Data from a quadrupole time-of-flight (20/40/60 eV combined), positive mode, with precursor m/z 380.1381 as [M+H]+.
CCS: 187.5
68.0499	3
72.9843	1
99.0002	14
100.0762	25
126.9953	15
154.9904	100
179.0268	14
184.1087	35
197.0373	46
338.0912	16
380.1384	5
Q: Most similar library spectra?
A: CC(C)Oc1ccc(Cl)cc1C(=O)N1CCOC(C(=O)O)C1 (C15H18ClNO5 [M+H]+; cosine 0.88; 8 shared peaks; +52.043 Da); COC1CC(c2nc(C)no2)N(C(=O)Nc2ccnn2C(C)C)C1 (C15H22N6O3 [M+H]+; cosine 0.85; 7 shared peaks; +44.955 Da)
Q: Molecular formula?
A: C18H22ClN3O4
Q: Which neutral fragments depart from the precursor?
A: C3H6 (propene) to 338.0912
Q: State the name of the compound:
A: 5-[(2R,4S)-1-[5-chloro-2-(propan-2-yloxy)benzoyl]-4-methoxypyrrolidin-2-yl]-3-methyl-1,2,4-oxadiazole
Q: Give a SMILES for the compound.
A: COC1CC(c2nc(C)no2)N(C(=O)c2cc(Cl)ccc2OC(C)C)C1
